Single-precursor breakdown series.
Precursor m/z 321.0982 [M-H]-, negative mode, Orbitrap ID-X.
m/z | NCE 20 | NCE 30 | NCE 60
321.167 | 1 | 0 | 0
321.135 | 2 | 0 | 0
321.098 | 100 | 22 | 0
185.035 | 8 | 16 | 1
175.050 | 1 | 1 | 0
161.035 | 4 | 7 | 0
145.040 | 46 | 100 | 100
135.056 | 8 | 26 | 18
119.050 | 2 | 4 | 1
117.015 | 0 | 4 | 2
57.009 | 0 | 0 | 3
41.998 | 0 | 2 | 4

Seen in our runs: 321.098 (C17H13N4O3-) tops the low-energy scan, 145.040 (C8H5N2O-) tops the high-energy scan.
Main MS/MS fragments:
185.035 C10H5N2O2-; 145.040 C8H5N2O-; 135.056 C7H7N2O-
Top-ranked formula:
C17H14N4O3
Structure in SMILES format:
O=C(Cn1cnc2ccccc2c1=O)NNC(=O)c1ccccc1
Chemical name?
N'-[2-(4-oxoquinazolin-3-yl)acetyl]benzohydrazide
